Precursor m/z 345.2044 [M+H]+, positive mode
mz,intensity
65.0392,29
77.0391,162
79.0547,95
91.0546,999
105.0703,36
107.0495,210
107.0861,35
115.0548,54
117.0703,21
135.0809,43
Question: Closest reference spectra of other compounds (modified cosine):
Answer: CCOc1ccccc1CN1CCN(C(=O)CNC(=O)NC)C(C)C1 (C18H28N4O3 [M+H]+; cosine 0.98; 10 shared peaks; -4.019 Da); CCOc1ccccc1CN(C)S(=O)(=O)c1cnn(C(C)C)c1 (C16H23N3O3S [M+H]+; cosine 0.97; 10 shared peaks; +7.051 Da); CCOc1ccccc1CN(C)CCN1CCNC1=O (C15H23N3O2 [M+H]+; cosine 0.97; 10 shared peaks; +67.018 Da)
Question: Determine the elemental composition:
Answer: C17H24N6O2
Question: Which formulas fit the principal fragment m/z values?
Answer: 135.0809 C9H11O+, 115.0548 C9H7+, 107.0861 C8H11+, 107.0495 C7H7O+, 105.0703 C8H9+, 91.0546 C7H7+, 79.0547 C6H7+, 77.0391 C6H5+
Question: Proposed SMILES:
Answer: CCOc1ccccc1CN1CCN(C(=O)Cn2cnnn2)C(C)C1
Question: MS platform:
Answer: Bruker timsTOF Pro 2
Question: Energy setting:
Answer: 60 eV
Question: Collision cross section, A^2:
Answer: 182.9
